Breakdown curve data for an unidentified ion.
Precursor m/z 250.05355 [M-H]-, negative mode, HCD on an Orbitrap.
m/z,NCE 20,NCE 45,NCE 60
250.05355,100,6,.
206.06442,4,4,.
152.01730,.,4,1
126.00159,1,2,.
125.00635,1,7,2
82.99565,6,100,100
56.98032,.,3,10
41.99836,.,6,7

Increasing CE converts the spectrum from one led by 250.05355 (C12H12NO3S-) to one led by 82.99565 (C4H3S-).
1. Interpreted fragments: 82.99565 C4H3S-
2. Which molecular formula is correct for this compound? C12H13NO3S
3. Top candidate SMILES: O=C(O)C1CC2CCC1N2C(=O)c1ccsc1
